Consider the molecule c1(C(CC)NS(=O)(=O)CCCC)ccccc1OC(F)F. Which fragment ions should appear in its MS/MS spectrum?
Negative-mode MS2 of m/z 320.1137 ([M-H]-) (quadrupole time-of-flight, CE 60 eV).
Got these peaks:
(61.9718 24) [NOS-]  (63.9631 41) [O2S-]  (78.9740 413) [HNO2S-]  (79.9818 393) [H2NO2S-]  (93.0351 1000) [C6H5O-]  (136.0430 179) [C4H10NO2S-]
CCS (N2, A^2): 168.2
